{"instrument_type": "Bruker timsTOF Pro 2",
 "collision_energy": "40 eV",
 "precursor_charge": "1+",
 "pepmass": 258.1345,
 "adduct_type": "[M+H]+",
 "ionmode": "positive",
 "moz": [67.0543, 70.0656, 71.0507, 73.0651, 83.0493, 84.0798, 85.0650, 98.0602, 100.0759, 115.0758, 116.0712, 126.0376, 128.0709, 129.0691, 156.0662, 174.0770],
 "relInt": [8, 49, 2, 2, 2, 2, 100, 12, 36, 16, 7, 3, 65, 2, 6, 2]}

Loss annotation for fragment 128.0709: C6H10O3
Determine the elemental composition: C12H19NO5
RDBE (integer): 4
Structure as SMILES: O=C(O)C1CCCN1C(=O)COCC1CCCO1
